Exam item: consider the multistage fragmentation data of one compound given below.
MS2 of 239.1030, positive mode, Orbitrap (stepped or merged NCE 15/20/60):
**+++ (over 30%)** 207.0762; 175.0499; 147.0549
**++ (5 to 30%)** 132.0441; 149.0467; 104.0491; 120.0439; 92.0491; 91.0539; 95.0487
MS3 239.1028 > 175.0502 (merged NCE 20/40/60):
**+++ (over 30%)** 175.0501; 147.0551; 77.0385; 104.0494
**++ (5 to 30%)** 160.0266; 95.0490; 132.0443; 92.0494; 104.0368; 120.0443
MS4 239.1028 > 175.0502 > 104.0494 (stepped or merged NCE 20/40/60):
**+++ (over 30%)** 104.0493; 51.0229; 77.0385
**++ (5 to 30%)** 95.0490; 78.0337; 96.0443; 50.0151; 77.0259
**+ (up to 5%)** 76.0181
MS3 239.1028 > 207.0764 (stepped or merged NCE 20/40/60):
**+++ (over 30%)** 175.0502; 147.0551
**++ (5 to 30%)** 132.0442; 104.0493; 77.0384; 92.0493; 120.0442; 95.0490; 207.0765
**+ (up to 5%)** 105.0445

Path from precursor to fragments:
C11H15N2O4+ -(C2H8O2)-> C9H7N2O2+ -(C2HNO2)-> C7H6N+
C11H15N2O4+ -(CH4O)-> C10H11N2O3+
Adduct	[M+H]+
Formula	C11H14N2O4
Class	Benzenoids / Benzene and substituted derivatives
Smiles	c1cc(C)c(NC(=O)OC)cc1NC(=O)OC
Name	Obtucarbamate A
